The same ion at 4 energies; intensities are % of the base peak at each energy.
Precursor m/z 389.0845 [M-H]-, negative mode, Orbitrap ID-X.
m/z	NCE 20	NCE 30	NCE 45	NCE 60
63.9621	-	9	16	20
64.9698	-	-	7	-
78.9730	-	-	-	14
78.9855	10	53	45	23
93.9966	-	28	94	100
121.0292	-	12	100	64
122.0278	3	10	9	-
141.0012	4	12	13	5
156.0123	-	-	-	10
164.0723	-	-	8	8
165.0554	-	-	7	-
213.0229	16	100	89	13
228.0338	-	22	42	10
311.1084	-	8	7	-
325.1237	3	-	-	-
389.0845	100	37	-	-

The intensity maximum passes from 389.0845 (C15H21N2O6S2-) at low energy to 93.9966 (CH4NO2S-) at high energy.
1. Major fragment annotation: 228.0338 C9H10NO4S-, 213.0229 C9H9O4S-, 156.0123 C6H6NO2S-, 141.0012 C6H5O2S-, 122.0278 C3H8NO2S-, 121.0292 C7H5O2-, 93.9966 CH4NO2S-, 78.9855 CH3O2S-
2. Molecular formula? C15H22N2O6S2
3. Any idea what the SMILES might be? CCOC(=O)c1cccc(S(=O)(=O)N2CCCC(NS(C)(=O)=O)C2)c1
